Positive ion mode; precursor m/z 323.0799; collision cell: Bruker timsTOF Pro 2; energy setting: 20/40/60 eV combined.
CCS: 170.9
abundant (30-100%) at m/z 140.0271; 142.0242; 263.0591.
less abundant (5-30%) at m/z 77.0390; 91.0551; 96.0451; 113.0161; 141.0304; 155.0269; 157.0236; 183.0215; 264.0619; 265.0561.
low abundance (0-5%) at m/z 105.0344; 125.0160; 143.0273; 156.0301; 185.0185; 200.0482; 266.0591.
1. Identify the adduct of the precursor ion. [M+H]+
2. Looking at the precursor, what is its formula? C15H16ClN2O4+
3. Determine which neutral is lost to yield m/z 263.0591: C2H4O2
4. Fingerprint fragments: 125.0160 = chlorobenzyl, 91.0551 = benzyl/tropylium, 77.0390 = phenyl
5. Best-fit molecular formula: C15H15ClN2O4
6. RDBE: 9
7. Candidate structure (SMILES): COC(=O)C(NC(=O)Cc1cc(C)on1)c1ccccc1Cl
